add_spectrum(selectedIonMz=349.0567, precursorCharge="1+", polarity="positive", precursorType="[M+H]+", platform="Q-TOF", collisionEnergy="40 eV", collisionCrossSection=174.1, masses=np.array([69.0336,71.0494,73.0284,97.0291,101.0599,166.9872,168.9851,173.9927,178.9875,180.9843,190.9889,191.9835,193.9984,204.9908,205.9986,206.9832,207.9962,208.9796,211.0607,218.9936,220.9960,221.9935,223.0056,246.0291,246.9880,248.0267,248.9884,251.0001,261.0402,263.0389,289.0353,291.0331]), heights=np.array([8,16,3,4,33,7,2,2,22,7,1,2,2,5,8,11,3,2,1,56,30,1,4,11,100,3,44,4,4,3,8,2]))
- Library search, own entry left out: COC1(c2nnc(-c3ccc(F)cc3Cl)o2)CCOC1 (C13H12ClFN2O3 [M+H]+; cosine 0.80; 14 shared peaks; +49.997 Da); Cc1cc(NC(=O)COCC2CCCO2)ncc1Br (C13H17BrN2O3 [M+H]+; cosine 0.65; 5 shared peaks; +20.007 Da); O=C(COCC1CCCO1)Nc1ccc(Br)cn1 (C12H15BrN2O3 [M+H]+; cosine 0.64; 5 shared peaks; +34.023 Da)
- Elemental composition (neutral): C14H12ClF3N2O3
- Which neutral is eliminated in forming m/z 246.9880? C5H10O2
- Molecular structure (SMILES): COC1(c2nnc(-c3ccc(C(F)(F)F)cc3Cl)o2)CCOC1
